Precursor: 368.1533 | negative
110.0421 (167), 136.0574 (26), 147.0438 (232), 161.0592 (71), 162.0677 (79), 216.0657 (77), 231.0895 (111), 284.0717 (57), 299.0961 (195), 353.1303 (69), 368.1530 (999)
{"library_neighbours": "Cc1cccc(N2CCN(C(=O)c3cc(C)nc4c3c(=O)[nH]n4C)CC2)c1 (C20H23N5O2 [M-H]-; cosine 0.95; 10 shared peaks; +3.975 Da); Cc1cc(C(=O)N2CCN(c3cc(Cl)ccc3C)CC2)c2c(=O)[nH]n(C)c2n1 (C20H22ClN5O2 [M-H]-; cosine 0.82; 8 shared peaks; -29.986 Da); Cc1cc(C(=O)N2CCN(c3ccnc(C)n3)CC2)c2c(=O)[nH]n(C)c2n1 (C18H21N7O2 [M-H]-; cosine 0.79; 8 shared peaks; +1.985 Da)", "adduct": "[M-H]-", "formula": "C19H20FN5O2", "neutral_losses": "CH3 (a methyl radical) to 353.1303", "groups": "amide; aniline nitrogen; benzene ring; pyridine; piperazine; pyrazole; aryl fluoride", "smiles": "Cc1cc(C(=O)N2CCN(c3ccc(F)cc3)CC2)c2c(=O)[nH]n(C)c2n1", "instrument": "Bruker timsTOF Pro 2", "collision_energy": "stepped 20/40/60 eV", "ccs": "191.8"}
